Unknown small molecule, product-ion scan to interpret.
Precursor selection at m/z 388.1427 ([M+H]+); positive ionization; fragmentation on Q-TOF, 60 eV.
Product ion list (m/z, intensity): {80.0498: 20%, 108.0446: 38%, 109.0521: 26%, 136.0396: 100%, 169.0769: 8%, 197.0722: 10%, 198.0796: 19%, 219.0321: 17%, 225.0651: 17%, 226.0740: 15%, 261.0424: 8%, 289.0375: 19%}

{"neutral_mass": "387.1350", "formula": "C20H22ClN3O3", "groups": "amide, benzene ring, pyridine, aryl chloride", "smiles": "Cn1ccc(C(=O)Nc2ccc(Cl)c(C(=O)NC3CCCCC3)c2)cc1=O"}
